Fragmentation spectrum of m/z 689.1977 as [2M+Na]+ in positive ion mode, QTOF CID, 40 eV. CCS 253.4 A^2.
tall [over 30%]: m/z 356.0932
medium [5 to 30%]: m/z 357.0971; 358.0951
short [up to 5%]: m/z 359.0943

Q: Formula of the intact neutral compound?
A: C17H19NO4S
